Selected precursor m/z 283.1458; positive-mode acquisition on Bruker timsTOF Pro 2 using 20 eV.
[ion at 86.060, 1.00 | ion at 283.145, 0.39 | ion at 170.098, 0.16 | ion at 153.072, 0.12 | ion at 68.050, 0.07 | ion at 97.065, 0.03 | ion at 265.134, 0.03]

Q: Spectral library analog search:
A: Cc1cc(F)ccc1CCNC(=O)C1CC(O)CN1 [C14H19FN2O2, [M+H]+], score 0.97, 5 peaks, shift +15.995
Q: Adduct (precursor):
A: [M+H]+
Q: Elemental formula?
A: C14H19FN2O3
Q: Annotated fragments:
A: 170.098 C9H13FNO+; 153.072 C9H10FO+; 86.060 C4H8NO+; 68.050 C4H6N+
Q: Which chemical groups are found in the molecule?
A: amide; alcohol; methoxy; secondary amine; benzene ring; pyrrolidine; aryl fluoride
Q: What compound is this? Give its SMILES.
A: COc1ccc(CCNC(=O)C2CC(O)CN2)cc1F
